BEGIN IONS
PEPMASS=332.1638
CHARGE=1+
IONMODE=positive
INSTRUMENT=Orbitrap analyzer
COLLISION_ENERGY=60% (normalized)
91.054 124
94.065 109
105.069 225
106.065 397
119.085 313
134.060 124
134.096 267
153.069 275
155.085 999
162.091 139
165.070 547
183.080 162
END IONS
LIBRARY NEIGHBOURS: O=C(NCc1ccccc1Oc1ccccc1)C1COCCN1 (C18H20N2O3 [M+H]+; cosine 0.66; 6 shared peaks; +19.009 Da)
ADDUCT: [M+H]+
NEUTRAL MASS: 331.1572
FORMULA: C22H21NO2
RDBE: 13
SMILES: c1ccc(-c2ccccc2)c(OCC(=O)Nc2ccc(CC)cc2)c1
